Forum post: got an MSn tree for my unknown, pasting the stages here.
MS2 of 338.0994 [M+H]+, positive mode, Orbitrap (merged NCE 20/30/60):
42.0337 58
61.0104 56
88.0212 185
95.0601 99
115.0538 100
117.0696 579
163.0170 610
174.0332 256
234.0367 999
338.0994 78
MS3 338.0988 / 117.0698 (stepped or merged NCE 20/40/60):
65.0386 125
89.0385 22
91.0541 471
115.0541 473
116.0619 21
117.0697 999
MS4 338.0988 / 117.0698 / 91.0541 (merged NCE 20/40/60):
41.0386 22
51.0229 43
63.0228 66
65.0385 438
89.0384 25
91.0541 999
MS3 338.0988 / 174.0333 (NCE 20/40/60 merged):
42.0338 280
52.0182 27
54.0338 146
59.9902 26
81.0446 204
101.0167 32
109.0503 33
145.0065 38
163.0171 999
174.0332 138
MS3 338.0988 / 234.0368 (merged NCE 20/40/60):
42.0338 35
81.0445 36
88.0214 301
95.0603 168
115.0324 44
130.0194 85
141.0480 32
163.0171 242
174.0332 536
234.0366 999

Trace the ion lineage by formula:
C15H20N3O2S2+, minus C6H11N3O2S2 gives C9H9+, minus C2H2 gives C7H7+
C15H20N3O2S2+, minus C10H12S gives C5H8N3O2S+
C15H20N3O2S2+, minus C8H8 gives C7H12N3O2S2+
- Proposed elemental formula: C15H19N3O2S2
- Please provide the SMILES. Cn1cnc(S(=O)(=O)N2CCSC(c3ccccc3)CC2)c1
